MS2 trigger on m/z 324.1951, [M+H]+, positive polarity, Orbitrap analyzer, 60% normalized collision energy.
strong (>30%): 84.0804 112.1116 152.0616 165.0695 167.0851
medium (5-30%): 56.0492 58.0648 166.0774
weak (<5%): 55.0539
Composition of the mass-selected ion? C21H26NO2+. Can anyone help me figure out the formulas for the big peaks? 167.0851 C13H11+; 166.0774 C13H10+; 165.0695 C13H9+; 112.1116 C7H14N+; 84.0804 C5H10N+. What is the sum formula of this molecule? C21H25NO2. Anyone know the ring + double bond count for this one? 10. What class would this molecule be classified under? Diphenylmethanes. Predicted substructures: ester, tertiary amine, benzene ring, piperidine. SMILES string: CCN1CCCC(OC(=O)C(c2ccccc2)c2ccccc2)C1. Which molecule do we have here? piperidolate.
